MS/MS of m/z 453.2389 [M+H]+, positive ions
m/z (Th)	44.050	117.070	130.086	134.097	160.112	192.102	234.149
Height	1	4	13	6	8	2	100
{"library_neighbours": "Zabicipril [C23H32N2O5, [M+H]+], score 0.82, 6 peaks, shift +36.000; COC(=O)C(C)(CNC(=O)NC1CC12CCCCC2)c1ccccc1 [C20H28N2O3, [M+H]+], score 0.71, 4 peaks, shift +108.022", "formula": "C26H32N2O5", "class": "Peptoid-peptide hybrids", "smiles": "CCOC(=O)C(CCc1ccccc1)NC(C)C(=O)N(CC(=O)O)C1Cc2ccccc2C1", "name": "Delapril", "instrument": "Orbitrap ID-X", "collision_energy": "30% (normalized)"}
